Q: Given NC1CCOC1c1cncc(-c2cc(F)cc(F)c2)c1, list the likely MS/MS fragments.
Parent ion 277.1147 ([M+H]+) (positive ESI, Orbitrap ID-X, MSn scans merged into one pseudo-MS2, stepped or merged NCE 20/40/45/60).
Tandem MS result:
msms:
  - [277.115, 100]
  - [230.078, 53]
  - [204.062, 48]
  - [222.072, 46]
  - [242.078, 38]
  - [203.054, 31]
  - [232.093, 31]
  - [151.035, 26]
  - [177.051, 22]
  - [247.104, 19]
  - [192.062, 13]
  - [260.088, 13]
  - [259.104, 12]
  - [183.061, 9]
  - [206.078, 9]
  - [229.070, 8]
  - [205.070, 8]
  - [232.057, 7]
  - [243.073, 7]
  - [157.045, 7]
